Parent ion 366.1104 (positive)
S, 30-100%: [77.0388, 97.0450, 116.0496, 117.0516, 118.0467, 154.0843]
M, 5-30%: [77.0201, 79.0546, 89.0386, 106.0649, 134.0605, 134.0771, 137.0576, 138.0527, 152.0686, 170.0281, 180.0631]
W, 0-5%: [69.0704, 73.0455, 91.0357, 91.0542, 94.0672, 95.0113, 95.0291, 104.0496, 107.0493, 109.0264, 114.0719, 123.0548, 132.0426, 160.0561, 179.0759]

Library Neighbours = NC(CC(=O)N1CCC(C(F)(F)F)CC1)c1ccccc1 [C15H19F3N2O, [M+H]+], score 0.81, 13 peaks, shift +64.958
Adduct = [M+H]+
Neutral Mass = 365.1021
Candidate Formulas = C14H18F3N3O3S (+2.8 ppm), C15H17FN5O3P (-6.0 ppm), C11H19N5O7S (+7.1 ppm), C13H16N7O4P (+8.2 ppm), C21H16FNO4 (-8.8 ppm); 110 CHNOPSFCl formulas within 10 ppm
Formula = C14H18F3N3O3S
Smiles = c1(CNC(=O)N2CCC(C(F)(F)F)CC2)cccc(S(N)(=O)=O)c1
Instrument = Bruker timsTOF Pro 2
Collision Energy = 60 eV
Ccs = 181.3
